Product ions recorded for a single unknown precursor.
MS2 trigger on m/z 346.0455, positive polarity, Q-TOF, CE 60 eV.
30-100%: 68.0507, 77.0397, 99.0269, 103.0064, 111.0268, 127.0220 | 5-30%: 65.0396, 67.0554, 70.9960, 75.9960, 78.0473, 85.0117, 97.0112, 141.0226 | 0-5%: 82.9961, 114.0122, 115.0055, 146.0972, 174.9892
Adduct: [M+H]+
Neutral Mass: 345.0372
Precursor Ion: C13H17ClN3O2S2+
Fragments: 111.0268 C6H7S+, 103.0064 C3H4ClN2+, 99.0269 C5H7S+, 97.0112 C5H5S+, 68.0507 C4H6N+
Formula: C13H16ClN3O2S2
Rdbe: 7
Groups: sulfonamide, pyrrolidine, thiophene, pyrazole, aryl chloride
Smiles: Cc1cc(C)c(S(=O)(=O)N2CCC(n3cc(Cl)cn3)C2)s1
